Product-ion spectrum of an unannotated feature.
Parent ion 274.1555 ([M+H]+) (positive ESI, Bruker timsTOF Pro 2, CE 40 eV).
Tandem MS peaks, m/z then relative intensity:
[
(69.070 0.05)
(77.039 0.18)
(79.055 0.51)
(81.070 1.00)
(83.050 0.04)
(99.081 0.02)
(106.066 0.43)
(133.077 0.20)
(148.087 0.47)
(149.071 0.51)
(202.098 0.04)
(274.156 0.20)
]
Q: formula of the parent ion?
C15H20N3O2+
What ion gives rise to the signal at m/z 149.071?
C8H9N2O+
Formula:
C15H19N3O2
DBE:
8
Key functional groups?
pyridine
What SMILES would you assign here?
Cc1cc(C)nc(-c2noc(C3CCCOCC3)n2)c1
